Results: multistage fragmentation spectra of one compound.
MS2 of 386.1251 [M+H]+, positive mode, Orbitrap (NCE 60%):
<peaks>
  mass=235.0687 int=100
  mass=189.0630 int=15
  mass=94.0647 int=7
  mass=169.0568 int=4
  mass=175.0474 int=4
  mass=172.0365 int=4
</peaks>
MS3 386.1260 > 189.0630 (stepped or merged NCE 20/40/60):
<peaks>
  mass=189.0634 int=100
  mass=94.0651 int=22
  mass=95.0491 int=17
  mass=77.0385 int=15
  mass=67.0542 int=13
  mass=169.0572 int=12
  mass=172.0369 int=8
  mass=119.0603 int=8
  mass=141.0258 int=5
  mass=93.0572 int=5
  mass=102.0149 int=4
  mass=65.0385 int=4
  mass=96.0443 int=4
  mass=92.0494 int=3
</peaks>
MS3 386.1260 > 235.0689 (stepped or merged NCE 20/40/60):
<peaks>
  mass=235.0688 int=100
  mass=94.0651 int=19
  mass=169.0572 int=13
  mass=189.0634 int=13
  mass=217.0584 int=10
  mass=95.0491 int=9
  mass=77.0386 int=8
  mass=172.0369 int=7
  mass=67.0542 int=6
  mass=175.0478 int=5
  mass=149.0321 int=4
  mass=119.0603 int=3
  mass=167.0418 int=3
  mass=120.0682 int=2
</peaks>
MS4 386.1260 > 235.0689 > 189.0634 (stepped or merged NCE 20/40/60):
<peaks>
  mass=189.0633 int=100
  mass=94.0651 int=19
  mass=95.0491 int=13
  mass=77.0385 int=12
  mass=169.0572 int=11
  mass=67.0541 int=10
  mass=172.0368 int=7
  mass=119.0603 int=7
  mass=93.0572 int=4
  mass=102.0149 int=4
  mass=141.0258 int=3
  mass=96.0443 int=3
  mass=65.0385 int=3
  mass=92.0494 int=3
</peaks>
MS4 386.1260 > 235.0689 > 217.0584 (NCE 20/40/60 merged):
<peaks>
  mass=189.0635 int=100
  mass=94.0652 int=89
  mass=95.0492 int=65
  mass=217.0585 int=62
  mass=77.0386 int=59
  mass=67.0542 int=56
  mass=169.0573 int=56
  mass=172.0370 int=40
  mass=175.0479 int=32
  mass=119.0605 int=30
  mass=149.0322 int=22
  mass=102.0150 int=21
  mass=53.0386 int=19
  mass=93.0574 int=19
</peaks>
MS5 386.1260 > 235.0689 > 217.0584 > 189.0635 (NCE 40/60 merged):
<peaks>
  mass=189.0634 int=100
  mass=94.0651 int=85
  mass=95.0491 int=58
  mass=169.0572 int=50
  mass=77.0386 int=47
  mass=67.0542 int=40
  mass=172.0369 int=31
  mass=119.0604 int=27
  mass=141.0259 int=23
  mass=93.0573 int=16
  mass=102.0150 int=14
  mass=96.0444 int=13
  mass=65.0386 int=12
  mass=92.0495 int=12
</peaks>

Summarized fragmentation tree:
C16H19F3N5OS+ -(C8H11N3OS)-> C8H8F3N2+
Give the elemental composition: C16H18F3N5OS
Structure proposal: O=C(c1nc(C(F)(F)F)n2c1CCCC2)N1CCN(c2nccs2)CC1
